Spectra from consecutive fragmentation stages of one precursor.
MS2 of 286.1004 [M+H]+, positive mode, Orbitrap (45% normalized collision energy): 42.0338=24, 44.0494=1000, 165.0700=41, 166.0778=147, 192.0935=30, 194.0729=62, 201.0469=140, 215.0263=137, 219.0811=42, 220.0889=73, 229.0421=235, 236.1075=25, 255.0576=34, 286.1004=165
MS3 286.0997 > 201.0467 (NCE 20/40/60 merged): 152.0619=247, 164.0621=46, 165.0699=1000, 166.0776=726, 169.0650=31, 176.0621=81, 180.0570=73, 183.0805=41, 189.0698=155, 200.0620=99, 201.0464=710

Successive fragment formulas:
C17H17ClNO+ -(C4H7NO)-> C13H10Cl+
{"formula": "C17H16ClNO", "class": "Organoheterocyclic compounds > Benzoxepines > Dibenzoxepines", "smiles": "CN1CC2c3ccccc3Oc3ccc(Cl)cc3C2C1", "name": "Asenapine"}
